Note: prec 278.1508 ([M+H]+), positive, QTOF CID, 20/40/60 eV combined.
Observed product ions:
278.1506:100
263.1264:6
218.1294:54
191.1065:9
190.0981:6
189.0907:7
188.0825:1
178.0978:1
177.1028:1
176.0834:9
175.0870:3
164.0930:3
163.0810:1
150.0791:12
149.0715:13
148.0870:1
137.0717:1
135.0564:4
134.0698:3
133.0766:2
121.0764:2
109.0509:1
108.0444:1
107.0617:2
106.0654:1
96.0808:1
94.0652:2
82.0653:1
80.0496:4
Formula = C14H19N3O3
Smiles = COc1c(C)nc(C2CC2)nc1N1CCC(C(=O)O)C1
